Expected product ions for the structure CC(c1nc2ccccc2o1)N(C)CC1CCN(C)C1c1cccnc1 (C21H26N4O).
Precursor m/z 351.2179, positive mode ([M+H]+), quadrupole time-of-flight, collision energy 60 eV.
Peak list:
65.039 36 C5H5+; 72.081 417 C4H10N+; 92.050 25 C6H6N+; 93.034 172
94.065 32 C6H8N+; 117.058 67 C8H7N+; 130.066 32 C9H8N+; 132.082 21 C9H10N+
146.061 999 C9H8NO+; 173.106 27
